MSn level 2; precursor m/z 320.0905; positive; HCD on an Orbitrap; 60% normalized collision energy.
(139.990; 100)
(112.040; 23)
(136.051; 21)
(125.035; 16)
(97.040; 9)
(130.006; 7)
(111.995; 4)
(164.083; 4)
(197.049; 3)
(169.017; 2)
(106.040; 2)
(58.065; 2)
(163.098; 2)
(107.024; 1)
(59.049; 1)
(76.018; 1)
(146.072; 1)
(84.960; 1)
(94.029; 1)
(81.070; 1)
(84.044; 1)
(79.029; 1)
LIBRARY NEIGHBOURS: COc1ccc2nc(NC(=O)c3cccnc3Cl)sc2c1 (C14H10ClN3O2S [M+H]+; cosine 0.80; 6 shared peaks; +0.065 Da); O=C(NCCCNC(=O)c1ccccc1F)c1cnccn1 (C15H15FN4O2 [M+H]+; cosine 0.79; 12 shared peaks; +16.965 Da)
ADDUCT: [M+H]+
CANDIDATE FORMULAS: C14H14ClN5O2 (-1.2 ppm), C9H11F2N7O4 (-2.6 ppm), C8H14F4N5O2P (+3.4 ppm); 35 CHNOPSFCl formulas within 5 ppm
FORMULA: C14H14ClN5O2
FRAGMENTS: 139.990 C6H3ClNO+; 136.051 C6H6N3O+; 112.040 C5H6NO2+
RDBE: 10
SMILES: n1cccc(C(=O)NCCCNC(=O)c2cnccn2)c1Cl
